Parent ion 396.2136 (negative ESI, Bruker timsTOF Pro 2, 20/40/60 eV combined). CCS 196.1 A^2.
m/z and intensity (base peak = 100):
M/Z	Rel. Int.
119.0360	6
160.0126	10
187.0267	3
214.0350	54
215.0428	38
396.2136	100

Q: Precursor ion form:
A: [M-H]-
Q: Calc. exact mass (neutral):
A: 397.2202
Q: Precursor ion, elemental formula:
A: C18H25F3N7-
Q: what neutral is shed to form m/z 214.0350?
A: C11H22N2
Q: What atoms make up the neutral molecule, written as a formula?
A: C18H26F3N7
Q: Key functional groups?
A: tertiary amine; piperidine; pyrimidine; trifluoromethyl
Q: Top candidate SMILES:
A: c1c(C(F)(F)F)nc2ncnn2c1NCC1(N2CCCCC2)CCN(C)CC1
